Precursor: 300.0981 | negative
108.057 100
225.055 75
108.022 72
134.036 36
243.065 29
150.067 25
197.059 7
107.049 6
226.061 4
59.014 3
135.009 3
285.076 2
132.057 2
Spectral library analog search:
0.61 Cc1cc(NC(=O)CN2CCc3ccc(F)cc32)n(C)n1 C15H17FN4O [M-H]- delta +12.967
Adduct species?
[M-H]-
Formulas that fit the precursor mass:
C11H19F3NO3P (-0.3 ppm), C10H15F4N3O3 (+1.4 ppm), C13H17F2N3OS (-2.2 ppm), C15H15N3O4 (-2.9 ppm), C14H18F2NO2P (+3.5 ppm); 17 CHNOPSFCl formulas within 5 ppm
Molecular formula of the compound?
C15H15N3O4
What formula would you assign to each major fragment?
226.061 C12H8N3O2-, 197.059 C11H7N3O-
Hydrogen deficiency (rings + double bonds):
10
Which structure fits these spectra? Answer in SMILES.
COc1ccc(Oc2ncccc2NC(C)=O)c(C(N)=O)c1
MS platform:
Orbitrap ID-X
Which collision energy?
60% (normalized)
